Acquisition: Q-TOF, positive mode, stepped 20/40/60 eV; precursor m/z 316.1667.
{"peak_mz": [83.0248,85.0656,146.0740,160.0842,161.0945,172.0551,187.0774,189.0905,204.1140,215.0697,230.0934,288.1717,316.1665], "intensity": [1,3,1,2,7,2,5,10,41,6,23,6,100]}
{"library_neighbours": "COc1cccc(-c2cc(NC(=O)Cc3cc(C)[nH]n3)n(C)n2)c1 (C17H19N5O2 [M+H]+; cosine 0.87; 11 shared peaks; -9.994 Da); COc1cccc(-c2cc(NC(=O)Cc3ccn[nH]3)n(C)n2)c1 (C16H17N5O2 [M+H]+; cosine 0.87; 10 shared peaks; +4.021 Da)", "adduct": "[M+H]+", "formula": "C17H21N3O3", "precursor_ion": "C17H22N3O3+", "fragments": "288.1717 C16H22N3O2+, 230.0934 C12H12N3O2+, 204.1140 C11H14N3O+", "groups": "amide, methoxy, benzene ring, pyrazole", "smiles": "COc1cccc(-c2cc(NC(=O)C3OCCC3C)n(C)n2)c1"}
